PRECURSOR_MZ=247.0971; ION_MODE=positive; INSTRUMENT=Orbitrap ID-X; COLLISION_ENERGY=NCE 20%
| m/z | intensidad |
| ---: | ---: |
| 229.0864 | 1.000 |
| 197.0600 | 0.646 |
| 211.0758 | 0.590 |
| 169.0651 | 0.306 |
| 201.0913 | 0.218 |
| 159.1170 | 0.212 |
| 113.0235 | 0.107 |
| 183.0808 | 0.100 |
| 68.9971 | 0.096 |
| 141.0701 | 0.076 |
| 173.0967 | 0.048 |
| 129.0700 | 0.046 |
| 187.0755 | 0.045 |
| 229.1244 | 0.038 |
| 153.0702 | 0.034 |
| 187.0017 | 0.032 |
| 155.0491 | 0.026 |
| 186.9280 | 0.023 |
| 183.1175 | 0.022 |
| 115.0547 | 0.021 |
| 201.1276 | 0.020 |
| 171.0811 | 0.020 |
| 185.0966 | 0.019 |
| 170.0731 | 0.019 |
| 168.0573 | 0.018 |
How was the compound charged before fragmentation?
[M+H]+
Write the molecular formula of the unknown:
C14H14O4
What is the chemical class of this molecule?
Kavalactones
Translate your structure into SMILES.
COC1=CC(=O)OC(C=Cc2ccccc2)C1O
